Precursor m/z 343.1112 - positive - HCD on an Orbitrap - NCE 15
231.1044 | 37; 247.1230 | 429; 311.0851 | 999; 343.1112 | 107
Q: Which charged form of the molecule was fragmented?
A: [M+H]+
Q: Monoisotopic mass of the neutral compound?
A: 342.1038
Q: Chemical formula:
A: C18H18N2O3S
Q: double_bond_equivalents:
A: 11
Q: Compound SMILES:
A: COCc1ccccc1NS(=O)(=O)c1cccc2cc(C)cnc12
